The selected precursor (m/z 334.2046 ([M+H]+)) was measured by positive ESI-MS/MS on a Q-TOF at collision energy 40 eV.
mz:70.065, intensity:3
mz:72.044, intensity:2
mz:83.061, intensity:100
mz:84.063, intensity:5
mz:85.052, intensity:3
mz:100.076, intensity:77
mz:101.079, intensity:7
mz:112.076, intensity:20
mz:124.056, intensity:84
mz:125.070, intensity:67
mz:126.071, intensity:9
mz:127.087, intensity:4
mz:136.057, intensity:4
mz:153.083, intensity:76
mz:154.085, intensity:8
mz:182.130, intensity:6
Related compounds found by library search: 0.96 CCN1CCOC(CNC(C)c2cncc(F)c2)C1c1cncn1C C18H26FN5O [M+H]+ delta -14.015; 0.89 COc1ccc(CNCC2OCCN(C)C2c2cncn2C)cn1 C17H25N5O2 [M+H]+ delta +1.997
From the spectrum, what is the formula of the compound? C17H24FN5O
Diagnostic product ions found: 100.076 = methylene-morpholinium
2D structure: CC(NCC1OCCN(C)C1c1cncn1C)c1cncc(F)c1
Give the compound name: [1-(5-fluoropyridin-3-yl)ethyl]({[(2S,3S)-4-methyl-3-(1-methyl-1H-imidazol-5-yl)morpholin-2-yl]methyl})amine
